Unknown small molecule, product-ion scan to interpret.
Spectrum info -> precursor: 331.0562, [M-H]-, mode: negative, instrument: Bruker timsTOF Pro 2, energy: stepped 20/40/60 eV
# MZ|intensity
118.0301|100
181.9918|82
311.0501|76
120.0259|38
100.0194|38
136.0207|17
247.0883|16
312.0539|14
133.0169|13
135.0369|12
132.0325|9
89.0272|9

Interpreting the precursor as [M-H]- gives M = 331.0562 + 1.0073, i.e. 332.0635 Da.
My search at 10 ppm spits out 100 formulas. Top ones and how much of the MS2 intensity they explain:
C9H13FN8OS2 -0.9 ppm, 97%
C16H13FN2O3S +1.2 ppm, 100%
C11H14ClFN6OS +3.7 ppm, 100%
Tied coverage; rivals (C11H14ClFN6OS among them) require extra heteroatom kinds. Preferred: C16H13FN2O3S, +1.2 ppm, RDBE 11.
With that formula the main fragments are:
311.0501 C16H11N2O3S-, loss of hydrogen fluoride (FH)
120.0259 C7H3FN-, loss of C9H9NO3S
100.0194 C7H2N-, loss of C9H10FNO3S
Substructure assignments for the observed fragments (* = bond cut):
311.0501 *c1cc(C#N)ccc1S(=O)(=O)NC1c2ccccc2CC1O
120.0259 *c1ccc(C#N)cc1F
100.0194 *c1ccc(C#N)cc1*
Candidate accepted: c1ccc2c(c1)C(NS(=O)(=O)c1ccc(C#N)cc1F)C(O)C2, C16H13FN2O3S.
Because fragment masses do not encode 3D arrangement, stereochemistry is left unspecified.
